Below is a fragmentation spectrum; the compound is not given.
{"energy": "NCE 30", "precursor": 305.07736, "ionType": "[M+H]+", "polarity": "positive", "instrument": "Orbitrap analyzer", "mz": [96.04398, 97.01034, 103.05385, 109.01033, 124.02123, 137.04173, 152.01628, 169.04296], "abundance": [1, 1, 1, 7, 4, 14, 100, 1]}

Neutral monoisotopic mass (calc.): 304.0704. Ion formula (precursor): C15H17N2OS2+. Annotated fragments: 152.01628 C7H6NOS+; 137.04173 C8H9S+; 124.02123 C6H6NS+; 109.01033 C6H5S+. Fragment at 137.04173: C8H9S+. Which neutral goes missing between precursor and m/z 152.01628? C8H11NS. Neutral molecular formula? C15H16N2OS2. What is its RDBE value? 9. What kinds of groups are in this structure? amide, thioether, pyridine, thiophene. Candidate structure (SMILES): CSc1ncccc1C(=O)NCC1(c2ccsc2)CC1.
